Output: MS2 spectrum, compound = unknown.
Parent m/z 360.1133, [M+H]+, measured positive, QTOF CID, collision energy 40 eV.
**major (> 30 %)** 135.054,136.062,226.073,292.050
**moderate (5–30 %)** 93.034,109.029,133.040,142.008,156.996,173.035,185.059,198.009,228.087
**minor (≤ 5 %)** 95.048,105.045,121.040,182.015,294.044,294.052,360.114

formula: C16H17N5O3S
smiles: O=S(=O)(Nc1nc2ncccn2n1)c1ccc(OC2CCCC2)cc1
